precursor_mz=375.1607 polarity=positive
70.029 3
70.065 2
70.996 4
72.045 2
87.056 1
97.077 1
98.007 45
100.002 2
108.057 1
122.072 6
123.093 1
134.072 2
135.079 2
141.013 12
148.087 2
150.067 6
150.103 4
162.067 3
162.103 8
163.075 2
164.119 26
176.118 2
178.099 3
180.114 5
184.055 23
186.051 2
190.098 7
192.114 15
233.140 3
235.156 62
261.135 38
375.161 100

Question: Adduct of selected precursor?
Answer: [M+H]+
Question: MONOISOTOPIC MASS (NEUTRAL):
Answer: 374.1525
Question: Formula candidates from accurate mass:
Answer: C9H24ClFN10OS (+1.7 ppm), C17H22N6O2S (+2.5 ppm), C24H22O4 (+4.3 ppm), C15H28ClFO7 (+7.1 ppm), C17H25F2N2O3P (-9.8 ppm); 99 CHNOPSFCl formulas within 10 ppm
Question: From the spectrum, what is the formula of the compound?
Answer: C17H22N6O2S
Question: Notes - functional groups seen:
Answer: urea, morpholine, pyrrolidine, thiazole, pyrimidine
Question: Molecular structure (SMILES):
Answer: O=C(NCc1cscn1)N1CCOC(c2ccnc(N3CCCC3)n2)C1
Question: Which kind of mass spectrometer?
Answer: Bruker timsTOF Pro 2
Question: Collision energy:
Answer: 20/40/60 eV combined
Question: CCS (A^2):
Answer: 178.7
